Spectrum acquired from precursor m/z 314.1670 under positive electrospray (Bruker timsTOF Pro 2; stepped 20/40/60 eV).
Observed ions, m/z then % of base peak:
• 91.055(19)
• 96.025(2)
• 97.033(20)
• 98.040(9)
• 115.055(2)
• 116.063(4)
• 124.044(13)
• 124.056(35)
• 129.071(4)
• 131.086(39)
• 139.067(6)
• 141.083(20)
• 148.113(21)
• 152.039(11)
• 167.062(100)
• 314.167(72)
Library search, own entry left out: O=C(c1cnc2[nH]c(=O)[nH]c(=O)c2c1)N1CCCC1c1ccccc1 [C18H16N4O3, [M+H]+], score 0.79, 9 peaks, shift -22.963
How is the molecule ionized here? [M+H]+
Write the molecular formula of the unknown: C18H20FN3O
The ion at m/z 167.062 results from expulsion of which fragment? C10H13N
Structure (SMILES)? CC(NC(=O)NCC1CC1c1ccccc1)c1cncc(F)c1
